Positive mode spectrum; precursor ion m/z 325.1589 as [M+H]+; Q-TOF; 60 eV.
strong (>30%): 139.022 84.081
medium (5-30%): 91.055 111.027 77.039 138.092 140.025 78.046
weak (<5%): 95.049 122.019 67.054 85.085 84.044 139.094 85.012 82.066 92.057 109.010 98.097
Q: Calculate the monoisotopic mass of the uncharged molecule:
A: 324.1508
Q: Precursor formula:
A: C16H25N2O3S+
Q: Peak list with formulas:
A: 139.022 C7H7OS+; 91.055 C7H7+; 84.081 C5H10N+
Q: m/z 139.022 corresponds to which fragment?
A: C7H7OS+
Q: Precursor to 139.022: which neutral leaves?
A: C9H18N2O2
Q: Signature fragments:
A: 84.081 = tetrahydropyridinium (piperidine type), 77.039 = phenyl
Q: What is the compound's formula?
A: C16H24N2O3S
Q: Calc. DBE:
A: 6
Q: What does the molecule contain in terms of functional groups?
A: amide, secondary amine, benzene ring, piperidine
Q: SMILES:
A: CNC1CCCN(C(=O)CCS(=O)(=O)c2ccc(C)cc2)C1
